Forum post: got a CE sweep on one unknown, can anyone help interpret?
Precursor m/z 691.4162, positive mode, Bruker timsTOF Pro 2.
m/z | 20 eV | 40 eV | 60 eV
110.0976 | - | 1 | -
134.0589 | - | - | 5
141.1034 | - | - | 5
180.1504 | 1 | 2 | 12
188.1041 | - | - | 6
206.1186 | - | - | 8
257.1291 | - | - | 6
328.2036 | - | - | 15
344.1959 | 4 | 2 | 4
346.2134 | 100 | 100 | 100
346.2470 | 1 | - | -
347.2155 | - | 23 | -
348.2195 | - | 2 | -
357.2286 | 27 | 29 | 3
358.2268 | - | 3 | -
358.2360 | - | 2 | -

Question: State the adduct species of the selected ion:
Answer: [2M+H]+
Question: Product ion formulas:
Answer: 346.2134 C19H28N3O3+, 328.2036 C19H26N3O2+
Question: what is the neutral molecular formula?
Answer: C19H27N3O3
Question: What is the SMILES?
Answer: C1CCN(Cc2cccc(C(=O)N3CCCC(O)(CC(N)=O)C3)c2)C1
Question: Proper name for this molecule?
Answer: 2-(3-hydroxy-1-{3-[(pyrrolidin-1-yl)methyl]benzoyl}piperidin-3-yl)acetamide
